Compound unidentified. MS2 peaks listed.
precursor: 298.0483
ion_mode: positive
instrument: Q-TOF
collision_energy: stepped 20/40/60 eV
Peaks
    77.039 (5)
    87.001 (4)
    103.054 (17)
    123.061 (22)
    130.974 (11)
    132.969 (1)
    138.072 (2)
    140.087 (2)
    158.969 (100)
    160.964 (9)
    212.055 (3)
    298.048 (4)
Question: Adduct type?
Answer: [M+H]+
Question: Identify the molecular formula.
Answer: C12H12FN3OS2
Question: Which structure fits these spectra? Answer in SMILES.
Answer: O=C(CSc1nncs1)NCCc1ccccc1F
